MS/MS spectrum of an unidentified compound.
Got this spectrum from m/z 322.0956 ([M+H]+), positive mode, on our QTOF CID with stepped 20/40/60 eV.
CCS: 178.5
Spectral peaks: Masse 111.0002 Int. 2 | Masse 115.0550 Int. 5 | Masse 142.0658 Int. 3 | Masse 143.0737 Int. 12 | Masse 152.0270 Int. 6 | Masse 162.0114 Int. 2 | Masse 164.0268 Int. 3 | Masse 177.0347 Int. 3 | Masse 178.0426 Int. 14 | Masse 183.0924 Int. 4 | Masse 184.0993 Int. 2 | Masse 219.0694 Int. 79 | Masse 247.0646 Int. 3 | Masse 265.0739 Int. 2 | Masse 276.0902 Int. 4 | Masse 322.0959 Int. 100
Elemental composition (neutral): C15H16ClN3O3. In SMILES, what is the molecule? Cc1nn(-c2ccc(Cl)cc2)c(C)c1CC(=O)NCC(=O)O.
